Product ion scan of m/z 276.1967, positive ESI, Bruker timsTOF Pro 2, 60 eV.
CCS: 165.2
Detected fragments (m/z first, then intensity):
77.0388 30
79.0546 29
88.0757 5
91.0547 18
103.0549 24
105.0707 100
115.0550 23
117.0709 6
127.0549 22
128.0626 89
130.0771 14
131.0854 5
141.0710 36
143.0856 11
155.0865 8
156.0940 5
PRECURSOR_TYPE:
[M+H]+
Monoisotopic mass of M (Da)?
275.1885
Key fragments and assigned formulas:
141.0710 C11H9+, 128.0626 C10H8+, 105.0707 C8H9+
Peak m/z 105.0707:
C8H9+
Which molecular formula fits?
C17H25NO2
Degrees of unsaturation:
6
Can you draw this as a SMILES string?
Cc1ccccc1C1(CNC(=O)C(C)C)CCOCC1
